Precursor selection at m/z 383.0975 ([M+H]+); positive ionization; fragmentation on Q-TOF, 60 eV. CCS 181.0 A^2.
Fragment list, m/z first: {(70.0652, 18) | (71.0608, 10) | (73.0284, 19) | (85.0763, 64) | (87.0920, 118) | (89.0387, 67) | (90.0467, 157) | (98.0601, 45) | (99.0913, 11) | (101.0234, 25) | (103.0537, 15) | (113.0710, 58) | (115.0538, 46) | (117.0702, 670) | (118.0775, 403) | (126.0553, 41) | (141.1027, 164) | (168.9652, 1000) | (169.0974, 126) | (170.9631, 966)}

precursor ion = C17H24BrN2O3+
formula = C17H23BrN2O3
rdbe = 7
smiles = CCC(c1ccc(Br)cc1)N1CCN(C(=O)CCC(=O)O)CC1
name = 4-{4-[1-(4-bromophenyl)propyl]piperazin-1-yl}-4-oxobutanoic acid
